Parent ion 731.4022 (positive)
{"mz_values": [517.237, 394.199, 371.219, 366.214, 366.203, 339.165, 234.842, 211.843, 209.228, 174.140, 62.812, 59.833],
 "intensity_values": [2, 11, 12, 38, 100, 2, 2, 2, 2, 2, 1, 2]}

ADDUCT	[2M+H]+
NEUTRAL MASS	365.1964
FORMULA	C19H23N7O
FRAGMENTS	366.203 C19H24N7O+
RDBE	12
GROUPS	amide; benzene ring; piperidine; pyrazole
SMILES	Cn1[nH]c(C2CCN(C(=O)c3ccc(Cn4cccn4)cc3)CC2)nc1=N
INSTRUMENT	Bruker timsTOF Pro 2
COLLISION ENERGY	20 eV
CCS	269.2
